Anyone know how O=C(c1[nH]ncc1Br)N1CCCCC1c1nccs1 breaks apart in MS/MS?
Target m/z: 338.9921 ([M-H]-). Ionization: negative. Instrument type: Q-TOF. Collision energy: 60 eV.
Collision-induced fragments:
**Medium, 5 to 30%** 116.922; 117.929; 133.077; 143.933 [C3HBrN2-]
**Large, over 30%** 78.918 [Br-]; 83.991 [C3H2NS-]; 144.940 [C3H2BrN2-]
Collision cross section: 178.9
